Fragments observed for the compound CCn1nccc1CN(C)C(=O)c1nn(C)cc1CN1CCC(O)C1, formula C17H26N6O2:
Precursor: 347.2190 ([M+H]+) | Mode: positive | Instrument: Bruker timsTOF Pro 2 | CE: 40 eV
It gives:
mass/charge norm. int.
-----------------------
109.075     267
123.055     76
152.083     80
152.086     83
159.073     63
171.062     55
189.078     999
190.097     60
198.110     49
201.077     66
202.081     124
217.110     518
218.109     45
229.123     56
260.142     60
Collision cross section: 180.8
